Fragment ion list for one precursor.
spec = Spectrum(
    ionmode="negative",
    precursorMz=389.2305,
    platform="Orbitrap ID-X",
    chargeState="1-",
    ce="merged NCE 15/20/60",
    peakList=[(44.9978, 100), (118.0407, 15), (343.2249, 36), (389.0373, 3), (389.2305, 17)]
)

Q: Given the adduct [M+HCOO]-, what is the neutral mass? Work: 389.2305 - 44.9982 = 344.2323 Da.
A 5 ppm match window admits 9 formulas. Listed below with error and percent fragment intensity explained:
C18H28N6O -0.5 ppm, 100%
C18H36N2S2 +0.9 ppm, 90%
C23H30F2 +2.1 ppm, 90%
C18H28N6O accounts for m/z 118.0407 as C6H4N3-, something the runner-up C23H30F2 cannot do.
Given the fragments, C18H28N6O is the most plausible formula (-0.5 ppm; RDBE 8).
Main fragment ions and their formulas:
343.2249 C18H27N6O-, loss of formic acid from the adduct (CH2O2)
118.0407 C6H4N3-, loss of C13H25N3O3
Result: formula C18H28N6O, SMILES CC(NC(=O)NC1CC(C)(C)NC(C)(C)C1)c1nnc2ccccn12
